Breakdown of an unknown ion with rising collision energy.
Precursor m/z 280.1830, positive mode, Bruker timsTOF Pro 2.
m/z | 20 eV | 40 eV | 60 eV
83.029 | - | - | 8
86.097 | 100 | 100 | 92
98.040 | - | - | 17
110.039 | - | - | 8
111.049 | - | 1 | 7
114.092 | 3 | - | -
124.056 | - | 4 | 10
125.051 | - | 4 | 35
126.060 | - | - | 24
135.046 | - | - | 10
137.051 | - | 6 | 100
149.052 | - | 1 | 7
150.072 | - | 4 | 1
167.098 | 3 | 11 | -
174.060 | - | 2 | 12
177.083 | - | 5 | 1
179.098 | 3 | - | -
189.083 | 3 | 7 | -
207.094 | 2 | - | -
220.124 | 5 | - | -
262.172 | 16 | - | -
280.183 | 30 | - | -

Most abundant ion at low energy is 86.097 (C5H12N+); at high energy it is 137.051 (C7H6FN2+).
{"adduct": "[M+H]+", "fragments": "262.172 C15H21FN3+, 174.060 C10H7FN2+, 167.098 C9H12FN2+, 137.051 C7H6FN2+, 126.060 C6H7FN2+, 125.051 C6H6FN2+, 124.056 C7H7FN+, 86.097 C5H12N+", "formula": "C15H22FN3O", "smiles": "CC(C)N(C)CC(=O)Nc1c(F)cccc1NC1CC1", "name": "N-[2-(cyclopropylamino)-6-fluorophenyl]-2-[methyl(propan-2-yl)amino]acetamide"}
